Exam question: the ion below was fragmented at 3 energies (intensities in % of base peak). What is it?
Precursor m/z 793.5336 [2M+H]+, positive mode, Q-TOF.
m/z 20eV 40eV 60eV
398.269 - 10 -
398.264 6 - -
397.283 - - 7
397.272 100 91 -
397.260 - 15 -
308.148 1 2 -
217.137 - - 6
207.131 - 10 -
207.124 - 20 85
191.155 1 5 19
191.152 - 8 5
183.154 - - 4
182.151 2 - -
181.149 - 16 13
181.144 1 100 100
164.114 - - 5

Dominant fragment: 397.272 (C22H33N6O+) at low energy, 181.144 (C9H17N4+) at high energy.
{"fragments": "397.272 C22H33N6O+; 207.124 C10H15N4O+; 191.155 C12H19N2+; 181.144 C9H17N4+", "formula": "C22H32N6O", "name": "1-(1-benzylpiperidin-4-yl)-3-(2-{5H,6H,7H,8H,9H-[1,2,4]triazolo[4,3-a]azepin-3-yl}ethyl)urea", "smiles": "C1CC(NC(=O)NCCc2nnc3n2CCCCC3)CCN1Cc1ccccc1"}
